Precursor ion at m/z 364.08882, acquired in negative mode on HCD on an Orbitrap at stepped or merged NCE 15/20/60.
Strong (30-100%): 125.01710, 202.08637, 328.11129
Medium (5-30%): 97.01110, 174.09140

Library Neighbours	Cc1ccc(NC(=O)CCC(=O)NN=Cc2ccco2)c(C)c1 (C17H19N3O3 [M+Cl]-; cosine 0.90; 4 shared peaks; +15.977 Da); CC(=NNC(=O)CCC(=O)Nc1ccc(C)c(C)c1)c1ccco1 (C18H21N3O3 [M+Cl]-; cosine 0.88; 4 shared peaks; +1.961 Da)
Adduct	[M+Cl]-
Formula	C17H19N3O2S
Fragments	328.11129 C17H18N3O2S-, 202.08637 C12H12NO2-
Smiles	Cc1ccc(NC(=O)CCC(=O)NN=Cc2cccs2)cc1C
